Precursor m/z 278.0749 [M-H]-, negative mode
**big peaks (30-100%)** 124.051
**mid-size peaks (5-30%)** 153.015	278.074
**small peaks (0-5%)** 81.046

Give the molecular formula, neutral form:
C13H11F2N3O2
Which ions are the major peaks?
153.015 C8H3F2O-; 124.051 C5H6N3O-
Structure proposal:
Cc1cc(NC(=O)Cc2ccc(F)c(F)c2)nc(=O)[nH]1
Which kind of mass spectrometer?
Bruker timsTOF Pro 2
CE:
20 eV
CCS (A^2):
163.6
